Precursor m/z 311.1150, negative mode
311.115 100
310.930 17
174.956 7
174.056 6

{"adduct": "[M-H]-", "neutral_mass": "312.1222", "candidate_formulas": "C16H16N4O3 (+0.1 ppm), C8H18ClFN8O2 (-0.8 ppm), C9H22ClN6O2P (-2.4 ppm); 20 CHNOPSFCl formulas within 5 ppm", "formula": "C16H16N4O3", "precursor_ion": "C16H15N4O3-", "fragments": "174.056 C10H8NO2-", "smiles": "COc1ccc2c(=O)c(C(=O)NCCc3cnc[nH]3)c[nH]c2c1", "instrument": "Orbitrap ID-X", "collision_energy": "NCE 20"}
